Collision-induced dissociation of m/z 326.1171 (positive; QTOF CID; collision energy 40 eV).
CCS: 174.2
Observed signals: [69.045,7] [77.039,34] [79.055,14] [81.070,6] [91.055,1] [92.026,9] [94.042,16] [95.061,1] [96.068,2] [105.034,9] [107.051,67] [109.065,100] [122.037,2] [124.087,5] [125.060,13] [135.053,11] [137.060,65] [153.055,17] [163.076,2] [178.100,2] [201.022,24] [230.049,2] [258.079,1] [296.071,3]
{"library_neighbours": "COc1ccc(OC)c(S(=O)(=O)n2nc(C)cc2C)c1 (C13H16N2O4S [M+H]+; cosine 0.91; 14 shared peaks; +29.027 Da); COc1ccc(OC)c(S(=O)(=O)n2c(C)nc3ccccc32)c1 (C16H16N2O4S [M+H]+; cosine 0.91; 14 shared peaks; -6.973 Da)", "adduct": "[M+H]+", "neutral_mass": "325.1096", "candidate_formulas": "C14H19N3O4S (+0.6 ppm), C9H20ClN7O2S (+3.2 ppm), C12H18F3N3O2S (+8.1 ppm), C16H17F2NO4 (-8.4 ppm); 57 CHNOPSFCl formulas within 10 ppm", "formula": "C14H19N3O4S", "smiles": "COc1ccc(OC)c(S(=O)(=O)NCCCn2ccnc2)c1"}
